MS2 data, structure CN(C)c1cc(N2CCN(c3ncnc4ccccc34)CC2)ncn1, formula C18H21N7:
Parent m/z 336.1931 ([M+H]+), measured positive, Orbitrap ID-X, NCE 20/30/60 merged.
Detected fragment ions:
mz: 95.060,145.076,165.113,172.087,191.129,192.124,198.103,336.193
intensity: 18.3,9.1,26.2,38.5,100.0,9.1,10.7,82.4
